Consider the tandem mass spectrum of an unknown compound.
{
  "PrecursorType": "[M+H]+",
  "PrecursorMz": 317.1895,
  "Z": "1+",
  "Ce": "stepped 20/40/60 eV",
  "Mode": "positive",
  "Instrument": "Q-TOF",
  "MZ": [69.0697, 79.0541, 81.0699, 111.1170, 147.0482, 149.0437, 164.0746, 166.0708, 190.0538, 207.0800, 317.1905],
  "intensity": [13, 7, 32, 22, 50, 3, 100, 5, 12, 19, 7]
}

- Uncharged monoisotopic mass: 316.1821
- formula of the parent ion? C15H29N2O3S+
- Label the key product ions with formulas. 207.0800 C7H15N2O3S+, 164.0746 C6H14NO2S+, 147.0482 C6H11O2S+, 111.1170 C8H15+, 81.0699 C6H9+
- Peak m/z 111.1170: C8H15+
- For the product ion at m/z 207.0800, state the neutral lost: C8H14
- Elemental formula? C15H28N2O3S
- Sum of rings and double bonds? 3
- Annotated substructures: urea
- Output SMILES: CC(C)(NC(=O)NCC1CCS(=O)(=O)CC1)C1CCCC1
